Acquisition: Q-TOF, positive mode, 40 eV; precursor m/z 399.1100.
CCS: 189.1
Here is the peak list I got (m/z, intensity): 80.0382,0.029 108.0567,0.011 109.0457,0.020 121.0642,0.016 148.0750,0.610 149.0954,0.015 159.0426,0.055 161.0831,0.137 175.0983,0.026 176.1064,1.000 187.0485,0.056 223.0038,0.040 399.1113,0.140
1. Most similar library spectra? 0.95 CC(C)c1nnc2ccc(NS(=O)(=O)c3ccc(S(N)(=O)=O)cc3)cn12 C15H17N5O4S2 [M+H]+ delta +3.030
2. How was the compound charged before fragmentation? [M+H]+
3. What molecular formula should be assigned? C17H17F3N4O2S
4. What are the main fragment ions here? 223.0038 C8H6F3O2S+; 159.0426 C8H6F3+
5. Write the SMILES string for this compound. FC(F)(F)Cc1ccc(S(=O)(=O)Nc2ccc3nnc(C(C)C)n3c2)cc1
6. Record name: N-[3-(propan-2-yl)-[1,2,4]triazolo[4,3-a]pyridin-6-yl]-4-(2,2,2-trifluoroethyl)benzene-1-sulfonamide
